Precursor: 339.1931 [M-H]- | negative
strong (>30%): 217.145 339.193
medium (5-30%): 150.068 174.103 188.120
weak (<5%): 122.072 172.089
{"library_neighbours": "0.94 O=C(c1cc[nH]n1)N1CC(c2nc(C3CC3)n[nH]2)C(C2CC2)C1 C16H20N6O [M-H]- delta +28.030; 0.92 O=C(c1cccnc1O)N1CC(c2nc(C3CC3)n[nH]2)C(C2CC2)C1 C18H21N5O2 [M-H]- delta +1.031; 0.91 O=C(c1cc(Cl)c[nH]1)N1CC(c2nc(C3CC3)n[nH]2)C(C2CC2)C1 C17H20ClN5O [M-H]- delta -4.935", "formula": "C18H24N6O", "rdbe": "10", "smiles": "Cc1[nH]nc(C(=O)N2CC(c3nc(C4CC4)n[nH]3)C(C3CC3)C2)c1C", "instrument": "Bruker timsTOF Pro 2", "collision_energy": "stepped 20/40/60 eV", "ccs": "199.0"}
